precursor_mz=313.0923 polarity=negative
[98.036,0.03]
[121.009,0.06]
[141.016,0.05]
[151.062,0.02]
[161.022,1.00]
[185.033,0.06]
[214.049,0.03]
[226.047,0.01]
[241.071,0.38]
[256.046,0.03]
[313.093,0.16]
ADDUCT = [M-H]-
FORMULA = C13H13F3N4O2
PRECURSOR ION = C13H12F3N4O2-
FRAGMENTS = 241.071 C10H8F3N4-; 214.049 C10H7F3NO-; 161.022 C7H4F3O-; 141.016 C7H3F2O-; 121.009 C7H2FO-
SMILES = CC(Oc1ccc(C(F)(F)F)cc1)C(=O)Nc1nncn1C
NAME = N-(4-methyl-4H-1,2,4-triazol-3-yl)-2-[4-(trifluoromethyl)phenoxy]propanamide
INSTRUMENT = Bruker timsTOF Pro 2
COLLISION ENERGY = 20/40/60 eV combined
CCS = 169.8
